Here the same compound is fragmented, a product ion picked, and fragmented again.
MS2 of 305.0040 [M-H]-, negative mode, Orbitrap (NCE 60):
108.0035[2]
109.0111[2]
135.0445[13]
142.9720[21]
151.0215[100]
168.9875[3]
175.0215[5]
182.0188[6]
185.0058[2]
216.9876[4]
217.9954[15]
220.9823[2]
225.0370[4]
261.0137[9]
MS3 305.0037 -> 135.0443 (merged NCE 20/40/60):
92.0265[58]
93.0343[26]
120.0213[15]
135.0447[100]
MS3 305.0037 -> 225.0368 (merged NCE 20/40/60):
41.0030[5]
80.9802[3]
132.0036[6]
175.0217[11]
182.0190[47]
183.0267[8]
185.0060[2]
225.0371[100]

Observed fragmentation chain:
C15H10ClO3S- -(CHClO2)-> C14H9OS-
Q: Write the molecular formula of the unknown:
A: C15H11ClO3S
Q: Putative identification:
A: 2-[(4-acetylphenyl)sulfanyl]-5-chlorobenzoic acid
Q: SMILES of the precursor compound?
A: CC(=O)c1ccc(Sc2ccc(Cl)cc2C(=O)O)cc1
